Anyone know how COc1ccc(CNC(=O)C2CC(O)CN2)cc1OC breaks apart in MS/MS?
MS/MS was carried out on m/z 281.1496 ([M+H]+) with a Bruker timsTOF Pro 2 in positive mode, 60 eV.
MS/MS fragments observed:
intense (30-100%) at m/z 107.0499 [C7H7O+]; 151.0762 [C9H11O2+].
moderate (5-30%) at m/z 135.0450 [C8H7O2+]; 105.0342 [C7H5O+]; 106.0415 [C7H6O+]; 77.0395 [C6H5+]; 90.0469 [C7H6+]; 91.0547 [C7H7+]; 79.0549 [C6H7+]; 89.0391 [C7H5+].
faint (0-5%) at m/z 118.0418 [C8H6O+]; 80.0623 [C6H8+]; 86.0610 [C4H8NO+].
